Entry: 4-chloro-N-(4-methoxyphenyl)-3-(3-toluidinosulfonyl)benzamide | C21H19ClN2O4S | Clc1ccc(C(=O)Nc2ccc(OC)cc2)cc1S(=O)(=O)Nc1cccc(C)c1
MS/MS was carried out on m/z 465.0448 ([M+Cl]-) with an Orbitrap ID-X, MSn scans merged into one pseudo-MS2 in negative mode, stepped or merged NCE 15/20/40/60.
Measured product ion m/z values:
106.0660 (0.575) (C7H8N-)
134.0245 (0.108) (C7H4NO2-)
170.0278 (0.110) (C7H8NO2S-)
179.0737 (0.139)
180.0814 (0.104) (C13H10N-)
243.0355 (0.216)
244.0166 (0.275) (C13H7ClNO2-)
244.0435 (0.072) (C13H10NO2S-)
259.0401 (0.191)
350.0821 (0.085)
414.0442 (0.070) (C20H15ClN2O4S-)
429.0680 (1.000) (C21H18ClN2O4S-)
